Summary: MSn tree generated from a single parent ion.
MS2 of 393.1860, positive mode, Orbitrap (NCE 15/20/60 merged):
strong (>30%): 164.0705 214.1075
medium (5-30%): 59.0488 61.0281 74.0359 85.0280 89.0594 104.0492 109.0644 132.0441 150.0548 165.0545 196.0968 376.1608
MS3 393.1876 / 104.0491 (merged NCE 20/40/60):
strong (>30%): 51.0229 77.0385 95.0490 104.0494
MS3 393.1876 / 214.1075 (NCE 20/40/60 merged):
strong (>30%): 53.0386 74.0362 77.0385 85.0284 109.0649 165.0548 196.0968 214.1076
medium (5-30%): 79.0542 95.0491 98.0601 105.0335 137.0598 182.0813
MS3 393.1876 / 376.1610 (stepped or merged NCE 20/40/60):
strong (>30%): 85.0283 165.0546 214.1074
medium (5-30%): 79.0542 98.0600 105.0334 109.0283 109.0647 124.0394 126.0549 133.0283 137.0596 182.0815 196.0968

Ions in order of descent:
C16H29N2O9+, minus C9H23NO9 gives C7H6N+
C16H29N2O9+, minus C6H13NO5 gives C10H16NO4+
C16H29N2O9+, minus H3N gives C16H26NO9+
What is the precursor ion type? [M+NH4]+. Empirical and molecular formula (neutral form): C16H25NO9. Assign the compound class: Organic oxygen compounds / Organooxygen compounds. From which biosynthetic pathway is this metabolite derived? Amino acids and Peptides / Amino acid glycosides / Cyanogenic glycosides. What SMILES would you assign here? COC1CC(OC2OC(CO)C(O)C(O)C2O)C(=CC#N)C(O)C1OC. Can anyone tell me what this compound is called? Simmondsin.
